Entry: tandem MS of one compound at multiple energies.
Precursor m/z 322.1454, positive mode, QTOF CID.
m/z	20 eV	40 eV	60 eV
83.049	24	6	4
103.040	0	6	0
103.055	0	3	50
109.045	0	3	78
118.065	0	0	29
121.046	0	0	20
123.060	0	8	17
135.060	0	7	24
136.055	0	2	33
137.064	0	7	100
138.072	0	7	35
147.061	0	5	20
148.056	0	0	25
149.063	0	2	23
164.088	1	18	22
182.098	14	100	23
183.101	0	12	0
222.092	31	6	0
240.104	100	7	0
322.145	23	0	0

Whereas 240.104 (C12H15FNO3+) is the most intense fragment under gentle conditions, 137.064 (C8H8FN+) prevails under harsh ones.
{"adduct": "[M+H]+", "formula": "C17H20FNO4", "smiles": "O=C(OCC(=O)N1CCOC(c2ccc(F)cc2)C1)C1CCC1"}
